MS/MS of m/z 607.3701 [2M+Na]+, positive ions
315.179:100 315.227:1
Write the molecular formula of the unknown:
C15H24N4O2
Formula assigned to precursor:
C30H48N8NaO4+
Which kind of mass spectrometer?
Bruker timsTOF Pro 2
Collision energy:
40 eV
CCS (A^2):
272.0
